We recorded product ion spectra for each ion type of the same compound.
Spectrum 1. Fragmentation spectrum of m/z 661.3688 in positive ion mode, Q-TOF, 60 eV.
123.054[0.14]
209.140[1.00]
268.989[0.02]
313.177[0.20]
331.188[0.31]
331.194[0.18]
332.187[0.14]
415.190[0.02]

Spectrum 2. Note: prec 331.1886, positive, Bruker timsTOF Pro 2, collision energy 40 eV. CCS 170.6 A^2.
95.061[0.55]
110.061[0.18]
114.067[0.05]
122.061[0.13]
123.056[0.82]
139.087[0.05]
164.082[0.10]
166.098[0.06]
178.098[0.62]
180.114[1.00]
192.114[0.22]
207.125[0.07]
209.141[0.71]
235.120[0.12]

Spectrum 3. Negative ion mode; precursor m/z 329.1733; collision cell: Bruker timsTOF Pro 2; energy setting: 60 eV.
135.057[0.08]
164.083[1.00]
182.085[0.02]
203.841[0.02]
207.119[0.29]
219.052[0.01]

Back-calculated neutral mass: 330.1808 from 661.3688 as [2M+H]+, 330.1813 from 331.1886 as [M+H]+, 330.1806 from 329.1733 as [M-H]-.
Formula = C16H22N6O2
Fragments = from the [2M+H]+ precursor, 331.188 C16H23N6O2+; 313.177 C16H21N6O+; 209.140 C10H17N4O+; 123.054 C6H7N2O+
Smiles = CN(C)c1nc(O)cc(C2CCN(C(=O)Cc3ccnn3C)C2)n1
